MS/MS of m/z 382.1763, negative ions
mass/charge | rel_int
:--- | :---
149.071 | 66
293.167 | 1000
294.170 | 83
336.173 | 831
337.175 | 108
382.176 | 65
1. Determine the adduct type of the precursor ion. [M+HCOO]-
2. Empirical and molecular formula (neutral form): C20H23N3O2
3. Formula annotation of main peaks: 336.173 C20H22N3O2-, 293.167 C19H21N2O-, 149.071 C8H9N2O-
4. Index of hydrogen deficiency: 11
5. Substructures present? amide, urea, benzene ring
6. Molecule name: 2-[({[1-(2-methylphenyl)cyclopropyl]methyl}carbamoyl)amino]-2-phenylacetamide
7. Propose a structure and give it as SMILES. c1cccc(C)c1C1(CNC(=O)NC(C(N)=O)c2ccccc2)CC1
8. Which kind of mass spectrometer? Bruker timsTOF Pro 2
9. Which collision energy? 20 eV
10. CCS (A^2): 195.9
